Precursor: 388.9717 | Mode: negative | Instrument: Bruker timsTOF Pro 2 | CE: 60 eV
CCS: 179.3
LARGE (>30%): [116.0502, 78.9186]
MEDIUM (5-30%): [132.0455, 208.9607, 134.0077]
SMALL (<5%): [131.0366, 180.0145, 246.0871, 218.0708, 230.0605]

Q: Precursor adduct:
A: [M-H]-
Q: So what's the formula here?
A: C15H11BrN4O2S
Q: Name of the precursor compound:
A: N-(5-bromo-1H-1,3-benzodiazol-2-yl)-4-cyano-2-methylbenzene-1-sulfonamide
Q: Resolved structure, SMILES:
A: c1cc(Br)cc2nc(NS(=O)(=O)c3ccc(C#N)cc3C)[nH]c12
